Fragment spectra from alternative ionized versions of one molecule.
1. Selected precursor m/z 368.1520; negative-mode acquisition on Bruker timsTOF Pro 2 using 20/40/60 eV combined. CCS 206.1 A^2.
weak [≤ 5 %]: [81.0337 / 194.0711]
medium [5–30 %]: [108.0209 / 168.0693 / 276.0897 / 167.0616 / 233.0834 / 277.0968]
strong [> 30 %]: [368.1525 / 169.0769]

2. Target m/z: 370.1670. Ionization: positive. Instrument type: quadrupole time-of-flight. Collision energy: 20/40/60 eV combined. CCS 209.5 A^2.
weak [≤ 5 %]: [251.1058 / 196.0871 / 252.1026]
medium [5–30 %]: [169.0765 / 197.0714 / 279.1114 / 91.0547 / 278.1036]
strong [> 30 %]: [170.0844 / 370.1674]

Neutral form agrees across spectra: 369.1593 from 368.1520 as [M-H]-, 369.1597 from 370.1670 as [M+H]+.
1. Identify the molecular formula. C22H19N5O
2. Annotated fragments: from the [M-H]- precursor, 276.0897 C15H10N5O-; 169.0769 C11H9N2-; 168.0693 C11H8N2-; 167.0616 C11H7N2-; 108.0209 C4H2N3O-
3. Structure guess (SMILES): N(C(=O)c1ccc(Nc2ccncc2)cc1)c1ccn(Cc2ccccc2)n1
